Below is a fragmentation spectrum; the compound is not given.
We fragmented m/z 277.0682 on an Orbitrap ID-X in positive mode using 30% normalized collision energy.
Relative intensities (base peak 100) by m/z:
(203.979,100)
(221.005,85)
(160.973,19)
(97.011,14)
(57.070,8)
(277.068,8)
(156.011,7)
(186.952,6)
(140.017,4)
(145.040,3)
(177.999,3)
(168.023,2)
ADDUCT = [M+H]+
FORMULA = C10H16N2O3S2
GROUPS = amide, sulfonamide, thiophene
SMILES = CCC(C)NC(=O)c1cc(S(N)(=O)=O)c(C)s1
